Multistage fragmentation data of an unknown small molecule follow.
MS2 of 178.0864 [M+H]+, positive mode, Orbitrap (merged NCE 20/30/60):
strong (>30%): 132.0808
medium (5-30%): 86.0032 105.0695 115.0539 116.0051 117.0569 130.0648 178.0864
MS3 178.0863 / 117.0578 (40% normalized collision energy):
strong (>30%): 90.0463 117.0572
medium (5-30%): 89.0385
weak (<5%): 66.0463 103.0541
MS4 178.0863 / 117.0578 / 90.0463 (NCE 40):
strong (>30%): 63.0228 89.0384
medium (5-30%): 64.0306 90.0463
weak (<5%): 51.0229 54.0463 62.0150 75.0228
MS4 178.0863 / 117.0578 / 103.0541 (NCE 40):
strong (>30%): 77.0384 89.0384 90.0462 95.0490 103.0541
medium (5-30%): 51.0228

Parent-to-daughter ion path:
C10H12NO2+, minus C2H5O2 gives C8H7N+, minus CHN gives C7H6+
C10H12NO2+, minus C2H5O2 gives C8H7N+, minus N gives C8H7+
Formula	C10H11NO2
Smiles	O=C(O)C1CCNc2ccccc21
